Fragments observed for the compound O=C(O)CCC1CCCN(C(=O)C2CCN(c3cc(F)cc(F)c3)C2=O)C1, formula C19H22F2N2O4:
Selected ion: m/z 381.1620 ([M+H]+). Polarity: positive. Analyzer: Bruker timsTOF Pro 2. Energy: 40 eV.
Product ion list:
30-100%:
96.082 [C6H10N+] / 140.108 [C8H14NO+]
5-30%:
168.063 [C9H8F2N+] / 196.058 [C10H8F2NO+]
0-5%:
158.118 [C8H16NO2+] / 224.052 [C11H8F2NO2+]
